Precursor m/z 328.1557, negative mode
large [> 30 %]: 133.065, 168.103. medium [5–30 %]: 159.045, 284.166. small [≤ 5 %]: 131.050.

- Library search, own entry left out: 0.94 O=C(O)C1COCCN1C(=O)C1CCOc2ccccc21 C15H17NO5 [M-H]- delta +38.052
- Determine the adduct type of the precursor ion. [M-H]-
- What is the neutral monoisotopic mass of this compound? 329.1627
- Elemental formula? C19H23NO4
- Identify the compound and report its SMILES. O=C(C1CCOc2ccccc21)N1CC2CCCCC2(C(=O)O)C1
- MS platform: Bruker timsTOF Pro 2
- Energy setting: 40 eV
- CCS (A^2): 183.8
